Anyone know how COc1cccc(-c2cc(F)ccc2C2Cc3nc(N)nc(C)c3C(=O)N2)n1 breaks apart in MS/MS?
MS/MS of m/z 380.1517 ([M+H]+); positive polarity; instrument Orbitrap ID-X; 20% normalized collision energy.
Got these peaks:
m/z,Intensität,Zuordnung
116.1065,21,
150.0661,87,C7H8N3O+
335.1305,39,C19H16FN4O+
337.1448,28,C19H18FN4O+
363.1247,1000,C20H16FN4O2+
380.1514,702,C20H19FN5O2+
